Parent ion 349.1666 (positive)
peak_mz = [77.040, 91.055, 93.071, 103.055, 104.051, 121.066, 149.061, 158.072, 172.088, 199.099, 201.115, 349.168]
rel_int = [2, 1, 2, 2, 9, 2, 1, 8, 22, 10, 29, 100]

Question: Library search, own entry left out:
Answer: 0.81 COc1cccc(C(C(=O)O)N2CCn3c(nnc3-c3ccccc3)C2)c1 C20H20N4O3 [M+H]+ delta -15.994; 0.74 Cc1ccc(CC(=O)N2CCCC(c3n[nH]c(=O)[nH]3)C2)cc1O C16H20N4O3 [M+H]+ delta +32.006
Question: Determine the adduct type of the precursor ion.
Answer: [M+H]+
Question: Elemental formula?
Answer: C20H20N4O2
Question: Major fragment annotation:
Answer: 201.115 C11H13N4+; 199.099 C11H11N4+; 172.088 C10H10N3+; 158.072 C9H8N3+; 104.051 C7H6N+
Question: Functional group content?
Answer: carboxylic acid, tertiary amine, benzene ring
Question: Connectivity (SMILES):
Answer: c1cccc(-c2nnc3n2CCN(C(C(=O)O)c2ccccc2C)C3)c1
Question: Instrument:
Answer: Bruker timsTOF Pro 2
Question: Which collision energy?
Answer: 20/40/60 eV combined
Question: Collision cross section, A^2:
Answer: 184.5
